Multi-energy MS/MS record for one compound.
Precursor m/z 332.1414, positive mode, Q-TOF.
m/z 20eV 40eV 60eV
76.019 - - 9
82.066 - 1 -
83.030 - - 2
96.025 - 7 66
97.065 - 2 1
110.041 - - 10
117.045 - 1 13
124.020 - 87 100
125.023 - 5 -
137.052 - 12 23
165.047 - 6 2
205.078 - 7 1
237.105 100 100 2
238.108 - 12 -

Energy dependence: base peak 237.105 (C12H14FN2O2+) at low CE -> 124.020 (C6H3FNO+) at high CE.
Adduct: [M+H]+
Fragments: 237.105 C12H14FN2O2+, 137.052 C7H6FN2+, 124.020 C6H3FNO+, 117.045 C7H5N2+, 96.025 C5H3FN+
Formula: C17H18FN3O3
Smiles: COC1CC(COc2cccnc2)N(C(=O)c2ccncc2F)C1
